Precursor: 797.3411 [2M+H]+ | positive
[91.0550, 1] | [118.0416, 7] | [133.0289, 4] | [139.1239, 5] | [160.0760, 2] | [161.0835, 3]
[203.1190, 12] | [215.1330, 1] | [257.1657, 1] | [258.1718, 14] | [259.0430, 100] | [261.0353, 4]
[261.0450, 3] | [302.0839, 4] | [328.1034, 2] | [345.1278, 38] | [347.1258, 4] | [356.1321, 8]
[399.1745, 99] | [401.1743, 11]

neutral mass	398.1664
formula	C22H26N2O3S
groups	amide, sulfone, tertiary amine, benzene ring, piperazine
smiles	O=C(c1ccc(CS(=O)(=O)c2ccccc2)cc1)N1CCN(CC2CC2)CC1
instrument	Bruker timsTOF Pro 2
collision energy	60 eV
ccs	289.1
